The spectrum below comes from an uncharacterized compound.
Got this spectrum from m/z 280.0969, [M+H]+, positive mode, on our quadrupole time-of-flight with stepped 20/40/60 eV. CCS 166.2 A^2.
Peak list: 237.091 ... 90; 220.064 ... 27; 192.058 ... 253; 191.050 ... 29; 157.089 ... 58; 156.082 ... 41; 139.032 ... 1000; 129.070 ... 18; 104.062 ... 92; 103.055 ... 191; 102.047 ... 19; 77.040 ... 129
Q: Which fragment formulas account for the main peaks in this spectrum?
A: 237.091 C11H14ClN4+, 139.032 C8H8Cl+, 104.062 C8H8+, 103.055 C8H7+, 77.040 C6H5+
Q: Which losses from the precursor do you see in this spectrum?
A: CHNO (isocyanic acid) to 237.091
Q: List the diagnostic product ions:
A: 77.040 = phenyl
Q: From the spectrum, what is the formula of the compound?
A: C12H14ClN5O
Q: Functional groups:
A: urea; benzene ring; aryl chloride
Q: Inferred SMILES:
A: Cc1cc(Cl)ccc1Cn1cc(CNC(N)=O)nn1
